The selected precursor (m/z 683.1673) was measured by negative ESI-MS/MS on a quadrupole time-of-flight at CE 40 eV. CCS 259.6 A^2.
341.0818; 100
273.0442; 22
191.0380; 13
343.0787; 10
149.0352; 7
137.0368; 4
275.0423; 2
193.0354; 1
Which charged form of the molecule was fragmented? [2M-H]-. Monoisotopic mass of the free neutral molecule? 342.0884. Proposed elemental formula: C17H15ClN4O2. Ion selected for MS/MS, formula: C34H29Cl2N8O4-. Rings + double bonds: 12. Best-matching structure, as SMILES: O=C(NCC(c1ccc(Cl)cc1)n1ccnc1)c1cc[nH]c(=O)c1.
